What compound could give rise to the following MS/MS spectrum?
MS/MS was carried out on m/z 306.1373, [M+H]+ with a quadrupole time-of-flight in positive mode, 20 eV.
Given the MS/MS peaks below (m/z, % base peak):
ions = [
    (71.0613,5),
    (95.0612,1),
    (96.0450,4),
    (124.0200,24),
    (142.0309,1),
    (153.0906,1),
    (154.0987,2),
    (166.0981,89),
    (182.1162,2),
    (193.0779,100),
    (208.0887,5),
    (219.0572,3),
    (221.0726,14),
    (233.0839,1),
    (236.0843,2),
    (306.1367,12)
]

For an [M+H]+ ion, the uncharged species has mass 306.1373 - 1.0073 = 305.1300 Da.
Of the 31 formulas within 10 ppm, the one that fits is C14H16FN5O2 (+4.0 ppm, RDBE 9).
Working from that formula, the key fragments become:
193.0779 C10H10FN2O+, loss of C4H7N3O
124.0200 C6H3FNO+, loss of C8H14N4O
Rough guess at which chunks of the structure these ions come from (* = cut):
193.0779 *C1CCCN1C(=O)c1ccncc1F
124.0200 *C(=O)c1ccncc1F
The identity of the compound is CN(C)c1noc(C2CCCN2C(=O)c2ccncc2F)n1, formula C14H16FN5O2.
